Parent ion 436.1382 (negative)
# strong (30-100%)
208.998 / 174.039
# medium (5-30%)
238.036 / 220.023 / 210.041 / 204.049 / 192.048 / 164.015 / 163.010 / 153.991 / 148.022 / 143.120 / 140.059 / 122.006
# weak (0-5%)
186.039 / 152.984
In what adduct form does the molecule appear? [M+HCOO]-. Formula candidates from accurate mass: C19H25N3O2S2 (+3.0 ppm), C18H27ClFNO3S (+4.0 ppm), C30H17N (+10.0 ppm); 117 CHNOPSFCl formulas within 10 ppm. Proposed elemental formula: C19H25N3O2S2. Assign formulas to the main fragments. 238.036 C11H12NOS2-, 210.041 C10H12NS2-, 204.049 C11H10NOS-, 174.039 C10H8NS-, 143.120 C7H15N2O-. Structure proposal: CCN(CC(=O)NC(C)C)C(=O)c1c(-n2cccc2)sc2c1CCSC2. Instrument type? Bruker timsTOF Pro 2. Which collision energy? 60 eV. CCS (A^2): 195.8.
